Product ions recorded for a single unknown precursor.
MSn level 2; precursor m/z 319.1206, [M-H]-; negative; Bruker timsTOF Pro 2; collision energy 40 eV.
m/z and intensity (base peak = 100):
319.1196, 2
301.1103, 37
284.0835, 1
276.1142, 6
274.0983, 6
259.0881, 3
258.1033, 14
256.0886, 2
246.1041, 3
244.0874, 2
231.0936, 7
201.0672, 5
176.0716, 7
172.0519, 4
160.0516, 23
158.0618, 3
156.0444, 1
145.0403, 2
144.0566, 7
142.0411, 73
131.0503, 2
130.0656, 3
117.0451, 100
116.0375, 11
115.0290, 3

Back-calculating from [M-H]-, 319.1206 + 1.0073 yields a neutral mass of 320.1279 Da.
52 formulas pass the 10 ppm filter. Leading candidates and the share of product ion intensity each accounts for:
C18H16N4O2 +1.7 ppm, 100%
C15H17FN4O3 -1.8 ppm, 100%
C16H21N2O3P -3.4 ppm, 100%
C17H21ClN2O2 -4.0 ppm, 97%
Tie-break: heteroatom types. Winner C18H16N4O2 (+1.7 ppm, RDBE 13); runner-up C15H17FN4O3 needs more element kinds.
Here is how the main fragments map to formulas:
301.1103 C18H13N4O-, loss of water (H2O)
258.1033 C17H12N3-, loss of CH3NO2
160.0516 C8H6N3O-, loss of C10H9NO
142.0411 C8H4N3-, loss of C10H11NO2
117.0451 C7H5N2-, loss of C11H10N2O2
These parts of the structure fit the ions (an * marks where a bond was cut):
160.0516 *N(*)C(=O)c1ccc2cc[nH]c2n1
117.0451 *c1ccc2cc[nH]c2n1
All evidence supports C18H16N4O2 with the connectivity c1ccc2c(c1)CC(C(N)=O)N(C(=O)c1ccc3cc[nH]c3n1)C2.
